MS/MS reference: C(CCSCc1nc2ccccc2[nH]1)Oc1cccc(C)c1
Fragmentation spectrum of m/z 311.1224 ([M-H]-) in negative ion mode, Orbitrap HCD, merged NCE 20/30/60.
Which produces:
weak [below 5%]: 169.0760, 130.0526 [C8H6N2-]
medium [5-30%]: 311.1209 [C18H19N2OS-], 203.0636 [C11H11N2S-], 163.0324 [C8H7N2S-], 131.0605 [C8H7N2-]
strong [above 30% of base peak]: 107.0494 [C7H7O-]
